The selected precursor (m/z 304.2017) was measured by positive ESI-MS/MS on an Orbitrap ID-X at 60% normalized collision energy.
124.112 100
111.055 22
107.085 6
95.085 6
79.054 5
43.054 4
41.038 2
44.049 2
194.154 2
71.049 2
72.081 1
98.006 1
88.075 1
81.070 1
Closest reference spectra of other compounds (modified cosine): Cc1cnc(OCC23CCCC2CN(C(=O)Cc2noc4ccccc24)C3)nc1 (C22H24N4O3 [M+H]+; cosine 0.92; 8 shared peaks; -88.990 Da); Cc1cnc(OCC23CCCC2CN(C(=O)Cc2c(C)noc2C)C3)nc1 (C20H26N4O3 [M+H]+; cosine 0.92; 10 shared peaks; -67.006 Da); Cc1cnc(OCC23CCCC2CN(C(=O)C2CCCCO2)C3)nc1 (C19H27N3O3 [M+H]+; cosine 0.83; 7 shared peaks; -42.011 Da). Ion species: [M+H]+. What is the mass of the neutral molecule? 303.1947. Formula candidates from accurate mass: C17H25N3O2 (-0.8 ppm), C12H26ClN7 (+2.0 ppm), C12H25F4N3O (+3.5 ppm), C10H22FN9O (+4.3 ppm), C14H26FN3O3 (-4.6 ppm); 6 CHNOPSFCl formulas within 5 ppm. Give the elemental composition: C17H25N3O2. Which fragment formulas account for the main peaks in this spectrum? 124.112 C8H14N+; 111.055 C5H7N2O+; 107.085 C8H11+. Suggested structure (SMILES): Cc1cnc(OCC23CCCC2CN(C(=O)C(C)C)C3)nc1.
